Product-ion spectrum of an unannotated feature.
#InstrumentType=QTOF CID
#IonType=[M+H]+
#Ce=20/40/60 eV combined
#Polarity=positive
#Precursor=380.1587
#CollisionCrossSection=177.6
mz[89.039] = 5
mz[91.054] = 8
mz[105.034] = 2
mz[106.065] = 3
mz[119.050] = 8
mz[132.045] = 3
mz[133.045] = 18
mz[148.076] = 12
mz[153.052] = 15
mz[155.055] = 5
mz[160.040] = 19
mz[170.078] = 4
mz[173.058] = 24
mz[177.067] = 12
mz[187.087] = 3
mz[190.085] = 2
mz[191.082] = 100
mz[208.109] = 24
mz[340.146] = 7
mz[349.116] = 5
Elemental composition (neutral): C19H20F3N3O2
Substance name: N-methyl-3-[({[(1R)-1-[4-(trifluoromethyl)phenyl]ethyl]carbamoyl}amino)methyl]benzamide
Best-matching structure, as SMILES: CNC(=O)c1cccc(CNC(=O)NC(C)c2ccc(C(F)(F)F)cc2)c1
